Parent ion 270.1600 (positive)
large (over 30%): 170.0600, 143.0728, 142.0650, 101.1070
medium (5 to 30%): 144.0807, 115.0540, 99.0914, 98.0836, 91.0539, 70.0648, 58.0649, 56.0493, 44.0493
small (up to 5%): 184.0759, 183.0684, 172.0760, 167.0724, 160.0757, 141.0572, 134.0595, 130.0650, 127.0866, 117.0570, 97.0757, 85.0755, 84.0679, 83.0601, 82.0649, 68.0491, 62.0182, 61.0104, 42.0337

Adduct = [M+H]+
Formula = C16H19N3O
Smiles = CN1CCN(C(=O)Cc2cccc3ncccc23)CC1
Instrument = Orbitrap ID-X
Collision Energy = NCE 60%
